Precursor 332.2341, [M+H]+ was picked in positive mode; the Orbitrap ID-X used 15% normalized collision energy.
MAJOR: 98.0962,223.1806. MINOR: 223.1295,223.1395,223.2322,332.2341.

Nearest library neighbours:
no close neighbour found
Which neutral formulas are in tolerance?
C12H29N9S (+0.5 ppm), C17H34NO3P (-2.4 ppm), C19H29N3O2 (+2.6 ppm), C18H34ClNO2 (-3.0 ppm), C9H27F2N9O2 (+3.8 ppm); 6 CHNOPSFCl formulas within 5 ppm
What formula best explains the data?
C19H29N3O2
Determine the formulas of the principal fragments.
223.1806 C13H23N2O+, 98.0962 C6H12N+
Structure, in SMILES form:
Cc1cnccc1OCC1CCN(C(=O)NC2CCCCC2)CC1
